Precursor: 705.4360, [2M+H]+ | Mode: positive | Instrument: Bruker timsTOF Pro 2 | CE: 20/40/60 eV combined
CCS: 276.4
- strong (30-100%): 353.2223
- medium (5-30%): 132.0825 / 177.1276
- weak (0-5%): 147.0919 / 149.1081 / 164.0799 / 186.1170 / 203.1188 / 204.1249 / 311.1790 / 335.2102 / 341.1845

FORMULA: C22H28N2O2
SMILES: Cc1ccc(C(C)C)c(OC(C)C(=O)Nc2cccc3c2CNCC3)c1
